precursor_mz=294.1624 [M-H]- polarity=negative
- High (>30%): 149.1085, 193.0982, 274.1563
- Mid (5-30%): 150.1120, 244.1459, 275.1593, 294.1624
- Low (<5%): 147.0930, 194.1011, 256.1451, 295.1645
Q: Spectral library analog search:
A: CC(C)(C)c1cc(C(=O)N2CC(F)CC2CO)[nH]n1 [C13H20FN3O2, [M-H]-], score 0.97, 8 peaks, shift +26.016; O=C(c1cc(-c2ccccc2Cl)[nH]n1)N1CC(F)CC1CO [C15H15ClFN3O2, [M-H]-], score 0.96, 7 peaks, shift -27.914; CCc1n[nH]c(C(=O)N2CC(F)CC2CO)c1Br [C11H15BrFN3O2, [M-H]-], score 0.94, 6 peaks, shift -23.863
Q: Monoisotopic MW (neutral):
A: 295.1696
Q: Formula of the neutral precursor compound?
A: C15H22FN3O2
Q: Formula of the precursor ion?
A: C15H21FN3O2-
Q: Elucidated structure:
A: O=C(c1cc(C2CCCCC2)n[nH]1)N1CC(F)CC1CO
Q: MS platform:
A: Bruker timsTOF Pro 2
Q: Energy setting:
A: 20/40/60 eV combined
Q: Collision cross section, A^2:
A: 177.0
